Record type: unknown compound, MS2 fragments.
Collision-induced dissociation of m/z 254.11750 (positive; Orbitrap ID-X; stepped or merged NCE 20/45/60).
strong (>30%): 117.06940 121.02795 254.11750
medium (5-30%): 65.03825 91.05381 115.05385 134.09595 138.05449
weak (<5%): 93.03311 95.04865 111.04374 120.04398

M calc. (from [M+H]+): 254.11750 - 1.0073 = 253.1102 Da
We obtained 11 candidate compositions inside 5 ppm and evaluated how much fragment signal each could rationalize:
C16H15NO2 -0.2 ppm, 100%
C6H13F2N7O2 +1.4 ppm, 99%
C9H15N7S -2.9 ppm, 60%
C13H16FNO3 -4.7 ppm, 100%
Tied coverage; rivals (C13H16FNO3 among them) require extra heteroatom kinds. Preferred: C16H15NO2, -0.2 ppm, RDBE 10.
Key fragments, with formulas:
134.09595 C9H12N+, loss of C7H4O2
121.02795 C7H5O2+, loss of C9H11N
117.06940 C9H9+, loss of C7H7NO2
115.05385 C9H7+, loss of C7H9NO2
91.05381 C7H7+, loss of C9H9NO2; benzyl/tropylium
Which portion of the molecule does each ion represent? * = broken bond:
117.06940 *CC(*)Cc1ccccc1
115.05385 *CC(*)Cc1ccccc1
91.05381 *Cc1ccccc1
The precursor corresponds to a C16H15NO2 species with structure Oc1ccccc1C1=NC(Cc2ccccc2)CO1.
